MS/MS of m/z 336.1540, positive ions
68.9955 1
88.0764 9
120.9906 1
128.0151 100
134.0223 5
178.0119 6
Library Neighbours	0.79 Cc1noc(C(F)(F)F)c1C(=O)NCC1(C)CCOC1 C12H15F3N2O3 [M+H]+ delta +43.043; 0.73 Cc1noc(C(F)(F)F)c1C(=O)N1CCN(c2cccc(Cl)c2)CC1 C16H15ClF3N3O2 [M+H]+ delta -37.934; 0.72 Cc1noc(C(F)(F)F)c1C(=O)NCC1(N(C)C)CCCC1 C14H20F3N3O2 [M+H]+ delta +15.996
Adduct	[M+H]+
Formula	C14H20F3N3O3
Groups	amide; tertiary amine; morpholine; trifluoromethyl
Smiles	c1(C(F)(F)F)onc(C)c1C(=O)NCC(C)(C)N1CCOCC1
Instrument	Bruker timsTOF Pro 2
Collision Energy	60 eV
Ccs	169.9
